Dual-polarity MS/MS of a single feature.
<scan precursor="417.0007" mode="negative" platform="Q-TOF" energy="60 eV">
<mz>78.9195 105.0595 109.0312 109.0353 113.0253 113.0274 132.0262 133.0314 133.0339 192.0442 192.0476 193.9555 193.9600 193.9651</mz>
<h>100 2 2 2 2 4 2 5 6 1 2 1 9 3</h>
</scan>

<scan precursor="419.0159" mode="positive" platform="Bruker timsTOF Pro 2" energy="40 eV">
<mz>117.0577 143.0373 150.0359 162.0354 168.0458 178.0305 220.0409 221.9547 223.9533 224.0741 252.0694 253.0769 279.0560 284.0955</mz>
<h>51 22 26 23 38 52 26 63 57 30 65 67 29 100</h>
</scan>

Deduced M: 418.0080 from 417.0007 as [M-H]-, 418.0086 from 419.0159 as [M+H]+.
Q: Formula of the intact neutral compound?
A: C17H12BrFN4O3
Q: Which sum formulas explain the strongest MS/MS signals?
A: from the [M+H]+ precursor, 178.0305 C9H5FNO2+, 168.0458 C8H7FNO2+, 162.0354 C9H5FNO+, 150.0359 C8H5FNO+
Q: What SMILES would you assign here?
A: c1(C(=O)Nc2ccc(F)c(C(=O)OC)c2)cn(-c2ccccc2Br)nn1
